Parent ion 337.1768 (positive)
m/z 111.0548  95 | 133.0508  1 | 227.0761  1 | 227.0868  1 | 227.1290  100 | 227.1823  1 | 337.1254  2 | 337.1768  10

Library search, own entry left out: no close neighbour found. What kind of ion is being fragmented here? [M+H]+. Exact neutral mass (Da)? 336.1699. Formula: C18H20N6O. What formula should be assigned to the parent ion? C18H21N6O+. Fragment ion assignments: 227.1290 C13H15N4+; 111.0548 C5H7N2O+. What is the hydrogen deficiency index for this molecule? 12. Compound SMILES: Cc1ccnc(OCC23CCCC2CN(c2nccc(C#N)n2)C3)n1. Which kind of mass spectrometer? Orbitrap ID-X. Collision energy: NCE 15%.
